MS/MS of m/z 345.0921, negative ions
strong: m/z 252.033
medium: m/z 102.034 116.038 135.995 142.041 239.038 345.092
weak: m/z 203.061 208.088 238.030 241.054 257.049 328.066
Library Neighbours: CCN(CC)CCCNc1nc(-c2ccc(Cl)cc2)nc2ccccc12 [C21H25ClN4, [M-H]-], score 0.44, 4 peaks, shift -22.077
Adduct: [M-H]-
Formula: C20H15ClN4
Groups: benzene ring; pyridine; pyrimidine; aryl chloride
Smiles: Clc1ccc(-c2nc(NCc3cccnc3)c3ccccc3n2)cc1
Instrument: Orbitrap ID-X
Collision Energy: NCE 60%
